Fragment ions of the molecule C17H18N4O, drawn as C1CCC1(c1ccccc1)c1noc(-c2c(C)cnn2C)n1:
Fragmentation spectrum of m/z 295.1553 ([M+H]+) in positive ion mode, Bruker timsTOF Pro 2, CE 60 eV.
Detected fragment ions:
{69.0088 99.2, 77.0389 36.5, 91.0546 100.0, 97.0767 32.5, 103.0549 74.0, 115.0545 18.3, 116.0599 25.5, 123.0558 17.3}
